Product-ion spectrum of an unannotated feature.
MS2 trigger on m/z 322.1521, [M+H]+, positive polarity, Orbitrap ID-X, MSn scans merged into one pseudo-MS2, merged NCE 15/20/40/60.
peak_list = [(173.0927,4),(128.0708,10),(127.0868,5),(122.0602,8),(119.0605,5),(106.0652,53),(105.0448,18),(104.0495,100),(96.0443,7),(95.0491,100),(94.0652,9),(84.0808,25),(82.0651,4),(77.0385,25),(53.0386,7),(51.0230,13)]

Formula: C14H19N5O4
Smiles: [N-]=[N+]=Nc1ccccc1COC(=O)NCCCCC(N)C(=O)O
